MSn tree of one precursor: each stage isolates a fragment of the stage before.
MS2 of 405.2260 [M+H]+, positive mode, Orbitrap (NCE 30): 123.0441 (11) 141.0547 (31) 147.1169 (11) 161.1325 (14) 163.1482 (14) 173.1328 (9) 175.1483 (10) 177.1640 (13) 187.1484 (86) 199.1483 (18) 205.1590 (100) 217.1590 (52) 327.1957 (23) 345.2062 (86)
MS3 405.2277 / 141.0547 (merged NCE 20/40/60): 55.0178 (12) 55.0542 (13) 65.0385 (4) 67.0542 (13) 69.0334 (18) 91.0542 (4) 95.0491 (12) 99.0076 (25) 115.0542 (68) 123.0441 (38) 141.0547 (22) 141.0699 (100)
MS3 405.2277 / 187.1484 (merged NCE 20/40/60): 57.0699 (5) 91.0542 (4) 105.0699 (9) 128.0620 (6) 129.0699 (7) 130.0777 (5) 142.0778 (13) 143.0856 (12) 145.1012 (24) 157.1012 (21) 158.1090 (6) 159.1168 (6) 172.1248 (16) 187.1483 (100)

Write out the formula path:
C23H33O6+, minus C16H24O3 gives C7H9O3+
C23H33O6+, minus C9H14O6 gives C14H19+
Formula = C23H32O6
Smiles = CC(=O)OC1CC(=O)C2(C)C3CC4=C(OC(C)CC4=O)OC3(C)CCC2C1(C)C
